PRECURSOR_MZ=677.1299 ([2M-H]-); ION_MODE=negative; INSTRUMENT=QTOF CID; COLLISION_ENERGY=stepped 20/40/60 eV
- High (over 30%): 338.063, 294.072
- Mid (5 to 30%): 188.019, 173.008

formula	C14H14FN3O4S
fragments	294.072 C13H13FN3O2S-, 188.019 C7H7FNO2S-
smiles	Cc1ccc(S(=O)(=O)N2CC(c3cc(C(=O)O)[nH]n3)C2)cc1F
